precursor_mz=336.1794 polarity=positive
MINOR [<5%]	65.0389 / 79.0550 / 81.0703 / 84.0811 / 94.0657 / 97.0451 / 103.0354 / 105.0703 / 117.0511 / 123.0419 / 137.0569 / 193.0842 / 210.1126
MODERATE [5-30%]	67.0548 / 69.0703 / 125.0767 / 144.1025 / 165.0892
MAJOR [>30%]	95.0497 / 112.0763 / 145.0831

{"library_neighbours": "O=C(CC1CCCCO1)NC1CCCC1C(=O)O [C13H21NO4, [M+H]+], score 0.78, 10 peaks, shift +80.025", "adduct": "[M+H]+", "neutral_mass": "335.1708", "formula": "C16H24F3NO3", "fragments": "165.0892 C8H12F3+, 145.0831 C8H11F2+, 144.1025 C7H14NO2+, 112.0763 C6H10NO+, 95.0497 C6H7O+, 84.0811 C5H10N+, 69.0703 C5H9+, 67.0548 C5H7+", "rdbe": "4", "smiles": "COC(=O)C1CCCC1NC(=O)CC1CCC(C(F)(F)F)CC1", "instrument": "Bruker timsTOF Pro 2", "collision_energy": "40 eV", "ccs": "174.6"}
